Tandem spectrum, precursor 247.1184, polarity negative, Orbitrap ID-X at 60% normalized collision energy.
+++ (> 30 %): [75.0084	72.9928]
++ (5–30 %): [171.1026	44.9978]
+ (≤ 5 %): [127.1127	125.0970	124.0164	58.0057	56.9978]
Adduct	[M-H]-
Formula	C11H20O6
Class	Hydroxy acids and derivatives
Smiles	O=C(O)CCCCCCCC(O)C(O)C(=O)O
